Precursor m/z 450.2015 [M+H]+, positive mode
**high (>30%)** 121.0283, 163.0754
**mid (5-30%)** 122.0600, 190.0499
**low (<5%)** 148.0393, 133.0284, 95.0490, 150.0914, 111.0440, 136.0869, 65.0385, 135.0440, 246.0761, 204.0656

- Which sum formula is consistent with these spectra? C25H27N3O5
- Suggested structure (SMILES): CCCOc1ccc(C(O)=C2C(=O)C(=O)N(CCCn3ccnc3)C2c2ccc(C)o2)cc1
- Which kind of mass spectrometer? Orbitrap ID-X
- CE: NCE 60
